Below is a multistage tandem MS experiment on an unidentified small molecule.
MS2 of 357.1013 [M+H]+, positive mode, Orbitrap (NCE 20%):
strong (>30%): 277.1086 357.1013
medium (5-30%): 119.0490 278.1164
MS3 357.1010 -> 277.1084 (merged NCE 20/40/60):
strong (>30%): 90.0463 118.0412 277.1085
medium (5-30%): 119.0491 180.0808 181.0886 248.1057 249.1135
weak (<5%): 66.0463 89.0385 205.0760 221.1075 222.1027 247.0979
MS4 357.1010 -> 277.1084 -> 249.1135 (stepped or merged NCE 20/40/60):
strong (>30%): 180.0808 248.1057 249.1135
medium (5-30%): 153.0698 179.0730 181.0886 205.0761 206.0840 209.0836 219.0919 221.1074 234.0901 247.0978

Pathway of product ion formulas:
C17H17N4O3S+ -(CH4O2S)-> C16H13N4O+ -(CO)-> C15H13N4+
Question: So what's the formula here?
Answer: C17H16N4O3S
Question: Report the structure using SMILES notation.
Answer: CS(=O)(=O)Cc1ccc(C(=O)Nc2cccc(-c3ncn[nH]3)c2)cc1
